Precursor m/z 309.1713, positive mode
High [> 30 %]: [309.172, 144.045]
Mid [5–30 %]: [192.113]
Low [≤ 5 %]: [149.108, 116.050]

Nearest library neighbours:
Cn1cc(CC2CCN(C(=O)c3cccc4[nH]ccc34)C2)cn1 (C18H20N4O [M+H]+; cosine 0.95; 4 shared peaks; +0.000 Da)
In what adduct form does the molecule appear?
[M+NH4]+
Calc. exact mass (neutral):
291.1383
Anyone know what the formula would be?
C15H18FN3O2
Which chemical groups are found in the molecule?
amide, tertiary amine, benzene ring, aryl fluoride
Structure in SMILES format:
CC(C)N(CC(N)=O)Cc1ccc(-c2ncco2)cc1F
Instrument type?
Bruker timsTOF Pro 2
Energy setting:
20 eV
CCS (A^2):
172.8
